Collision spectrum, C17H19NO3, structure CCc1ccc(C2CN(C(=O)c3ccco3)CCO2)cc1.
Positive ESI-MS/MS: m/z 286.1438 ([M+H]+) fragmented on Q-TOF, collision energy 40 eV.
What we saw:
[91.0547 4] [95.0132 100] [105.0702 8] [117.0700 6] [119.0858 4] [128.0626 12] [129.0698 9] [130.0670 8] [133.0653 15] [139.0392 8] [141.0698 5] [142.0776 8] [143.0859 10] [145.0891 4] [153.0700 3] [160.1124 5]
